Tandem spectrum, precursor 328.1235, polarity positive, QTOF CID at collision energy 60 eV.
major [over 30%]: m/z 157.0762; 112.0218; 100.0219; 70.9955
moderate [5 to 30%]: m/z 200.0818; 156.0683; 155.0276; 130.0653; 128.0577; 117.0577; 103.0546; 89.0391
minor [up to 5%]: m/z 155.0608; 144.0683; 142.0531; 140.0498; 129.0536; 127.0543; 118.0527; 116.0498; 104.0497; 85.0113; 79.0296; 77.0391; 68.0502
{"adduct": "[M+H]+", "fragments": "157.0762 C10H9N2+; 156.0683 C10H8N2+; 155.0276 C6H7N2OS+; 112.0218 C5H6NS+; 100.0219 C4H6NS+", "formula": "C16H17N5OS", "rdbe": "11", "smiles": "Cc1ncc(CNC(=O)NCc2cccc(-n3cccn3)c2)s1"}
